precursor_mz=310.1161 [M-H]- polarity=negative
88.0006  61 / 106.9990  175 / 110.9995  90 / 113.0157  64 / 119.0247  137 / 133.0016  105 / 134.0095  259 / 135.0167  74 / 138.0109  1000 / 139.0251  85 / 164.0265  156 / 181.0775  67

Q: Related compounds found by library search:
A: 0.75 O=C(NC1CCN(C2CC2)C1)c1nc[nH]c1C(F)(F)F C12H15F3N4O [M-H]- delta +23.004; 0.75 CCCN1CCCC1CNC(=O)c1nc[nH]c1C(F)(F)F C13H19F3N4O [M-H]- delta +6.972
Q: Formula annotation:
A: C15H16F3N3O
Q: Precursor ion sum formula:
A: C15H15F3N3O-
Q: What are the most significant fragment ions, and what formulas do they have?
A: 164.0265 C7H3FN3O-, 138.0109 C5HFN3O-, 134.0095 C4HF3N2-
Q: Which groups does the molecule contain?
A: amide; benzene ring; imidazole; trifluoromethyl
Q: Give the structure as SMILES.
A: Cc1ccccc1CC(C)NC(=O)c1nc[nH]c1C(F)(F)F
Q: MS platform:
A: Bruker timsTOF Pro 2
Q: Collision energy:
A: 60 eV
Q: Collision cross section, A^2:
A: 171.7
